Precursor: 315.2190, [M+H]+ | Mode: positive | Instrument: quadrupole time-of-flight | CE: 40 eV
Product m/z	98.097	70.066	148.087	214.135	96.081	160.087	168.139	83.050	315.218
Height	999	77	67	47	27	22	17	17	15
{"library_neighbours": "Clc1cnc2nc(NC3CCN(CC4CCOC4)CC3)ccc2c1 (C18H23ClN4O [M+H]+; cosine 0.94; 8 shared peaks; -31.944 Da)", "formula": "C18H26N4O", "rdbe": "8", "smiles": "Cn1c(NC2CCN(CC3CCOC3)CC2)nc2ccccc21", "name": "1-methyl-N-{1-[(oxolan-3-yl)methyl]piperidin-4-yl}-1H-1,3-benzodiazol-2-amine"}
